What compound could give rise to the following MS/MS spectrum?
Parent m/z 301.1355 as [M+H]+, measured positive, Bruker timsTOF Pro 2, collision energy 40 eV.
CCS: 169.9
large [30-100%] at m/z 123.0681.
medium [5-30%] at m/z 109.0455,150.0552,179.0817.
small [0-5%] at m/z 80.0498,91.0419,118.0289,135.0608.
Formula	C17H17FN2O2
Smiles	C1(c2ccccc2F)CCN1C(=O)Cc1ccc(OC)cn1
